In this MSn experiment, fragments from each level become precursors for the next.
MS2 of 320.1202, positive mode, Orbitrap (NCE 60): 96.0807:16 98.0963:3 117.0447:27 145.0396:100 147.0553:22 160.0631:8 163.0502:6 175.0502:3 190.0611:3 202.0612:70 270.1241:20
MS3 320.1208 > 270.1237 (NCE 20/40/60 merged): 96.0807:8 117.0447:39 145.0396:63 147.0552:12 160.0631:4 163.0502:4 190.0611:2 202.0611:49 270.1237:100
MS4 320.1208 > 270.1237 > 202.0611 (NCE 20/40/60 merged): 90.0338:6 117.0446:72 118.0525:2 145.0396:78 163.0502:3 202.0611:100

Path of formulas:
C16H16F2N3O2+ -(CF2)-> C15H16N3O2+ -(C5H8)-> C10H8N3O2+
So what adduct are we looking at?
[M+H]+
Predicted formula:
C16H15F2N3O2
What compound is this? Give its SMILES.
O=C(c1cc2ccncc2c(=O)[nH]1)N1CCC2(CC1)CC2(F)F
